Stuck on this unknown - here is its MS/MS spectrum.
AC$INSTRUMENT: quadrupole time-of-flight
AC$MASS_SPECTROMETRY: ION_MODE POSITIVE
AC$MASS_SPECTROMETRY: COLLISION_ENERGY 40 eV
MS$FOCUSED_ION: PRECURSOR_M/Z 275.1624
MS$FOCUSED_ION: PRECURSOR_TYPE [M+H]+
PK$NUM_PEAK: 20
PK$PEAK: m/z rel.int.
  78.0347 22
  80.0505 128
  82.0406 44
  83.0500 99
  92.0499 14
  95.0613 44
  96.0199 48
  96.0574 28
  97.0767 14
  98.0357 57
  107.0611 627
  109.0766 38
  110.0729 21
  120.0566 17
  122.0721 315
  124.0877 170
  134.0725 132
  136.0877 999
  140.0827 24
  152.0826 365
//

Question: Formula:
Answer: C13H18N6O
Question: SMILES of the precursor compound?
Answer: Cc1cnc(C)c(NCC2CCOC2c2ncn[nH]2)n1
